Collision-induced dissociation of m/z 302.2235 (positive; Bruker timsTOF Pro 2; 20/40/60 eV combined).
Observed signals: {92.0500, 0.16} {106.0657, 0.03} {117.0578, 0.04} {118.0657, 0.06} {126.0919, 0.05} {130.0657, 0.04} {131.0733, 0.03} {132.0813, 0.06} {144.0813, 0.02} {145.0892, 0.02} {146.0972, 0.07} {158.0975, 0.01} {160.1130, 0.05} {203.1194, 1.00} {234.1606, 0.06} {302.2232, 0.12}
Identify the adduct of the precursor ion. [M+H]+. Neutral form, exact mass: 301.2154. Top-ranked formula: C18H27N3O. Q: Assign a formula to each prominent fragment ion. 203.1194 C12H15N2O+; 146.0972 C10H12N+; 92.0500 C6H6N+. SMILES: c1ccncc1CC1CCN(C(=O)N(C)C2CCCC2)CC1.
